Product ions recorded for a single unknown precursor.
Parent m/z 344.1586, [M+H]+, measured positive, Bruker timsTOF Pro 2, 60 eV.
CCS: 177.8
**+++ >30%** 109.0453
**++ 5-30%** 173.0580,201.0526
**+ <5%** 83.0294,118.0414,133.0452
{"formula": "C16H20F3N3O2", "smiles": "NC(=O)N1CCCN(C(=O)c2ccc(CCC(F)(F)F)cc2)CC1"}
